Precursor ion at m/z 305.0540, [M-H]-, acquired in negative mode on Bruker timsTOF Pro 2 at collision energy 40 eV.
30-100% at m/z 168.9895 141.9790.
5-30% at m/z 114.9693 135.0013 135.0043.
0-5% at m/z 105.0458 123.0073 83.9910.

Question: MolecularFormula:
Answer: C13H14N4OS2
Question: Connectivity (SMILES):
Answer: Cc1cc2sc(NC(=O)N(CCC#N)C3CC3)nc2s1
